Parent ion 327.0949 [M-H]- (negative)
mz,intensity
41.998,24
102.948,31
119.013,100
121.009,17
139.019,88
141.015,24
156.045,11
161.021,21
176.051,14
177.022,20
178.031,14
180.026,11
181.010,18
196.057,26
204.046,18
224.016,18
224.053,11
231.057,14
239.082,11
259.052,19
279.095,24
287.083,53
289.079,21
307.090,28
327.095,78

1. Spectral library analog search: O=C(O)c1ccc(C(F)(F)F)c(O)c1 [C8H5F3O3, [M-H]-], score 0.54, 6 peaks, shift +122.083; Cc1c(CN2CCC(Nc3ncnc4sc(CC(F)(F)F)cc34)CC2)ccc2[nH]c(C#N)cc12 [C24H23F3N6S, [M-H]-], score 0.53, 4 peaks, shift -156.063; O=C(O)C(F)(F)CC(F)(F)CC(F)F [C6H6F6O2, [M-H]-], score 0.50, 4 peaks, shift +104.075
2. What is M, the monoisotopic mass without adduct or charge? 328.1035
3. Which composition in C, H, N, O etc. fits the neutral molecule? C15H15F3N2O3
4. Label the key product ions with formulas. 307.090 C15H13F2N2O3-, 289.079 C15H11F2N2O2-, 287.083 C15H12FN2O3-, 279.095 C14H13F2N2O2-, 259.052 C13H8FN2O3-, 178.031 C9H5FNO2-, 119.013 C7H3O2-, 41.998 CNO-
5. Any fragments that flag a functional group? 41.998 = cyanate
6. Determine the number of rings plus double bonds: 8
7. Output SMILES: O=C(c1cc(O)ccc1C(F)(F)F)N1CCN(C2CC2)C(=O)C1
8. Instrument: Orbitrap ID-X
9. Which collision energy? NCE 45%
